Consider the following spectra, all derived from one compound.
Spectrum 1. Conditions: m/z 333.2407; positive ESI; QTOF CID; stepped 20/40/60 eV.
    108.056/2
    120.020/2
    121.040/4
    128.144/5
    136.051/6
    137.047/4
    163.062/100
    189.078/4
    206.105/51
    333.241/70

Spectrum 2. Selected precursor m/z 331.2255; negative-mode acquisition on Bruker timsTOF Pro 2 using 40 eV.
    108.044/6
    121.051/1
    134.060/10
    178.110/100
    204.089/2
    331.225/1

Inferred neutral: 332.2334 from 333.2407 as [M+H]+; 332.2328 from 331.2255 as [M-H]-
1. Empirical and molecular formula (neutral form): C17H28N6O
2. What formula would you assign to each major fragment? from the [M-H]- precursor, 178.110 C8H12N5-; 134.060 C8H8NO-; 108.044 C6H6NO-
3. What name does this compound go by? 1-[2-(piperazin-1-yl)pyrimidin-5-yl]-3-[(2,2,3,3-tetramethylcyclopropyl)methyl]urea
4. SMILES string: CC1(C)C(CNC(=O)Nc2cnc(N3CCNCC3)nc2)C1(C)C
